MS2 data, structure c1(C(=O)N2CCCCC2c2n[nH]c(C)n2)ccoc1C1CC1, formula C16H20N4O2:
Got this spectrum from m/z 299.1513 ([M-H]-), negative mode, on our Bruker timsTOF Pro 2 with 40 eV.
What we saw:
+ (below 5%): [136.086]
++ (5-30%): [79.019 / 95.050 / 107.050 / 121.064 / 150.057 / 165.113 / 191.094]
+++ (above 30% of base peak): [132.057 / 148.088]
